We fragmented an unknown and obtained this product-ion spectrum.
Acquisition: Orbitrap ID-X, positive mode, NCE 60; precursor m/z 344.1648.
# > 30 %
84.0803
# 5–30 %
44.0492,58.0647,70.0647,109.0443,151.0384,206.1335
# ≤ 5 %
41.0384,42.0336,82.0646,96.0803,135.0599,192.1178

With [M+H]+ as the ion type, we get M = 344.1648 - 1.0073 = 343.1575.
Accurate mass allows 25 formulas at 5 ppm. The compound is C20H22FNO3 (-2.5 ppm, 10 rings plus double bonds).
Annotated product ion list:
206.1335 C13H17FN+, loss of C7H6O3
84.0803 C5H10N+, loss of C15H13FO3; tetrahydropyridinium (piperidine type)
70.0647 C4H8N+, loss of C16H15FO3
58.0647 C3H8N+, loss of C17H15FO3
44.0492 C2H6N+, loss of C18H17FO3
Here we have N-Methylparoxetine, C20H22FNO3, whose SMILES is CN1CCC(c2ccc(F)cc2)C(COc2ccc3c(c2)OCO3)C1.
A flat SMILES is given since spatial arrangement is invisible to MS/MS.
